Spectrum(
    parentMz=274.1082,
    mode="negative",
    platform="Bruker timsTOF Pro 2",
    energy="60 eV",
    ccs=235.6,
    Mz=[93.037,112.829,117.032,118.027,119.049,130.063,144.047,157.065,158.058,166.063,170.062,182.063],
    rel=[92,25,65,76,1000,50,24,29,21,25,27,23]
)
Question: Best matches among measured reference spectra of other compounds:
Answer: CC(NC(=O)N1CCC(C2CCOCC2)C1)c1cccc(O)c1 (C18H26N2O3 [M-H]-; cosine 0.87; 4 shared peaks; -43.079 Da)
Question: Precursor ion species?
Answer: [M-H]-
Question: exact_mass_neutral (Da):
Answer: 275.1158
Question: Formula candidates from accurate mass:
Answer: C15H17NO4 (-1.0 ppm), C7H19ClFN5O3 (-2.1 ppm), C8H17N7O2S (-3.5 ppm), C8H14FN7O3 (+4.6 ppm), C16H13N5 (-5.9 ppm); 19 CHNOPSFCl formulas within 10 ppm
Question: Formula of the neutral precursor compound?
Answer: C15H17NO4
Question: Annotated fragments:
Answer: 130.063 C6H10O3-; 119.049 C8H7O-; 117.032 C8H5O-
Question: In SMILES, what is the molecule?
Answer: O=C(O)CC1CN(Cc2coc3ccccc23)CCO1
